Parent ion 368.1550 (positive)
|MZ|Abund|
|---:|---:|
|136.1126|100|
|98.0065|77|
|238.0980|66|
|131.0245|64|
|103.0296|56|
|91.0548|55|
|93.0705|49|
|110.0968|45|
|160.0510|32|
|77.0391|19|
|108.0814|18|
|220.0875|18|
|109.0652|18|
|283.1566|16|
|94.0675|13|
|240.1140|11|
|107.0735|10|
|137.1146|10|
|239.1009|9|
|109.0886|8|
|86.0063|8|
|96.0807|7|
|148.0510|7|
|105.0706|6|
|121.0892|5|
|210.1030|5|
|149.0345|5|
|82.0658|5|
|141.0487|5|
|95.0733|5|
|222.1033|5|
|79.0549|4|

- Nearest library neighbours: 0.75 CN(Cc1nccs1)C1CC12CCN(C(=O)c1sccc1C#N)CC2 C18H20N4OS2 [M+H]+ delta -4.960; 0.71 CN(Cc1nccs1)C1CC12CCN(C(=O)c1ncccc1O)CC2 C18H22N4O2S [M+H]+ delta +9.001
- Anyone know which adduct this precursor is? [M+H]+
- Neutral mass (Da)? 367.1467
- Which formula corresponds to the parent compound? C19H21N5OS
- Annotate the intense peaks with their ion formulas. 238.0980 C14H12N3O+, 136.1126 C9H14N+, 98.0065 C4H4NS+
- SMILES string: CN(Cc1nccs1)C1CC12CCN(C(=O)c1ccc(C#N)cn1)CC2
- Instrument: Bruker timsTOF Pro 2
- CE: 40 eV
- Collision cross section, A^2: 186.4
